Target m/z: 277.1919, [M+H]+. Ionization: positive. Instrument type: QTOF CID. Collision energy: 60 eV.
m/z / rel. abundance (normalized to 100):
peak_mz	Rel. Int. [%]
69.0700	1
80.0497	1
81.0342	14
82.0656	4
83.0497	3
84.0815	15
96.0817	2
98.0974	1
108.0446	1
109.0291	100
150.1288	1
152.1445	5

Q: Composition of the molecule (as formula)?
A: C16H24N2O2
Q: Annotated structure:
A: Cc1cc(C(=O)NC2CCN(C3CCCC3)CC2)co1
